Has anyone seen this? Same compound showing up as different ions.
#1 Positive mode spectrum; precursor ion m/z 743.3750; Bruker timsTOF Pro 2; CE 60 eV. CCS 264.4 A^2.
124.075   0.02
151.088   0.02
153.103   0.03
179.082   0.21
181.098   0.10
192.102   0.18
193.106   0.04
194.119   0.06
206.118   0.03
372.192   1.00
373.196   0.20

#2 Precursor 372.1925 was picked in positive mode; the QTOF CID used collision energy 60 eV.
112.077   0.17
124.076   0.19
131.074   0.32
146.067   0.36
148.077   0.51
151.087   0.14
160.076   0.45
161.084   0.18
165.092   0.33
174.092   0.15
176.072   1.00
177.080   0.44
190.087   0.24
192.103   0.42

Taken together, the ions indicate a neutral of 371.1839 from 743.3750 as [2M+H]+; 371.1852 from 372.1925 as [M+H]+.
1. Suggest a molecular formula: C20H25N3O4
2. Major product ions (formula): from the [2M+H]+ precursor, 372.192 C20H26N3O4+, 194.119 C11H16NO2+, 192.102 C11H14NO2+, 181.098 C9H13N2O2+, 179.082 C9H11N2O2+
3. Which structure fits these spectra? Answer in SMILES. COc1cc2c(cc1OC)CN(C(=O)Cn1cnc(C(C)C)cc1=O)CC2
